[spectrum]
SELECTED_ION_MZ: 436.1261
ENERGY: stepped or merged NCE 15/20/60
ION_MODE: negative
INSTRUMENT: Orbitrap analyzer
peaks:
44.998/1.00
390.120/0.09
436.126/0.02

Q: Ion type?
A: [M+HCOO]-
Q: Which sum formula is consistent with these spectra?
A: C20H25NO3S2
Q: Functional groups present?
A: amide, sulfone, benzene ring, thiophene
Q: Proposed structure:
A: CS(=O)(=O)c1ccc(CCC(=O)NCC2(c3cccs3)CCCC2)cc1
